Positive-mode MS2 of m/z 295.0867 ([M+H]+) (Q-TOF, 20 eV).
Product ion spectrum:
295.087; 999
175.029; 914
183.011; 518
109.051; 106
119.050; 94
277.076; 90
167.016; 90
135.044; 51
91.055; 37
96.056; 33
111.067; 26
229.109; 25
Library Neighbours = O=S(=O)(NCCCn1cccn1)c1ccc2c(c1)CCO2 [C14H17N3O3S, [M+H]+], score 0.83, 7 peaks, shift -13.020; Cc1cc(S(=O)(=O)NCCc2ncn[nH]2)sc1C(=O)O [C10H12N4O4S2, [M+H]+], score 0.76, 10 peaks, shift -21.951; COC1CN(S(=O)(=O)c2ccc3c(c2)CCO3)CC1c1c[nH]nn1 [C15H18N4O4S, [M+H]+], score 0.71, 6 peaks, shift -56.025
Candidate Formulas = C12H14N4O3S (+2.6 ppm), C17H11FN2O2 (-3.5 ppm), C9H13ClF2N6O (-4.5 ppm); 48 CHNOPSFCl formulas within 10 ppm
Formula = C12H14N4O3S
Neutral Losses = H2O (water) to 277.076
Diagnostic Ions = 91.055 = benzyl/tropylium
Smiles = O=S(=O)(NCCc1ncn[nH]1)c1cccc2c1OCC2
Name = N-[2-(1H-1,2,4-triazol-5-yl)ethyl]-2,3-dihydro-1-benzofuran-7-sulfonamide
